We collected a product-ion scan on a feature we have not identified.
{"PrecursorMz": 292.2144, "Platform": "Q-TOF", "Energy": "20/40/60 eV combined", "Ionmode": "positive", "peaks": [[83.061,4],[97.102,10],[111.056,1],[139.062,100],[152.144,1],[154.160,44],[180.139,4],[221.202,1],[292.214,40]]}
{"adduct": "[M+H]+", "neutral_mass": "291.2059", "precursor_ion": "C15H26N5O+", "formula": "C15H25N5O", "rdbe": "6", "smiles": "Cc1c(NC(=O)N(CC2CCCCC2)C2CC2)nnn1C"}
